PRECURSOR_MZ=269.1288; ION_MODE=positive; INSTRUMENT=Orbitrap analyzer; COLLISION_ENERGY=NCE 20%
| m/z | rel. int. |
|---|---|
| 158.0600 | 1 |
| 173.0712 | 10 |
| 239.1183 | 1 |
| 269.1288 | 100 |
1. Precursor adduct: [M+H]+
2. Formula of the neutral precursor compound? C16H16N2O2
3. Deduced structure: O=C(NC1C=CC(CO)C1)c1cccc2cnccc12
